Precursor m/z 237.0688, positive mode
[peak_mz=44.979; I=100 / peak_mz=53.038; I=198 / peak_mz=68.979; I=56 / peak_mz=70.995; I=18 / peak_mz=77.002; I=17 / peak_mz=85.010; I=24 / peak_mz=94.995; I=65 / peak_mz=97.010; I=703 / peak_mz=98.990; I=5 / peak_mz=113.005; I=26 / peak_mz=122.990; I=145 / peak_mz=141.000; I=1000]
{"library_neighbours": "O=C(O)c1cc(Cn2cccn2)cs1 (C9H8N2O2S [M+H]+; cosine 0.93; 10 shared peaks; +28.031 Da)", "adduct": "[M+H]+", "candidate_formulas": "C11H12N2O2S (-1.8 ppm), C8H10F2N2O4 (+2.8 ppm), C11H9F5 (-3.9 ppm); 11 CHNOPSFCl formulas within 5 ppm", "formula": "C11H12N2O2S", "precursor_ion": "C11H13N2O2S+", "class": "Thiophene carboxylic acids and derivatives", "smiles": "Cc1cc(C)n(Cc2csc(C(=O)O)c2)n1", "instrument": "Orbitrap ID-X", "collision_energy": "NCE 60"}
